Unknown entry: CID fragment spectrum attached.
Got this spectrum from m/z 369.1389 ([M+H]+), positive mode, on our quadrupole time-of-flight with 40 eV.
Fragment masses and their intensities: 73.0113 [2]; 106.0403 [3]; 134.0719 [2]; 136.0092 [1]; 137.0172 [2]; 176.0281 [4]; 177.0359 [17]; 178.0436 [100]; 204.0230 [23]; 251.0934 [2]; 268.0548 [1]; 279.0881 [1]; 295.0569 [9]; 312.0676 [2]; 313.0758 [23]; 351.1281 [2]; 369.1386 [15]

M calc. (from [M+H]+): 369.1389 - 1.0073 = 368.1316 Da
Elemental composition C19H20N4O2S (+2.5 ppm, RDBE 12), picked from 104 formulas within 10 ppm.
Fragment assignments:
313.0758 C15H13N4O2S+, loss of butene (C4H8)
204.0230 C9H6N3OS+, loss of C10H15NO
178.0436 C8H8N3S+, loss of C11H13NO2
176.0281 C8H6N3S+, loss of C11H15NO2
Top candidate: N-(5-tert-butyl-2-hydroxyphenyl)-4-methyl-2-(pyrimidin-2-yl)-1,3-thiazole-5-carboxamide, C19H20N4O2S, SMILES Cc1nc(-c2ncccn2)sc1C(=O)Nc1cc(C(C)(C)C)ccc1O
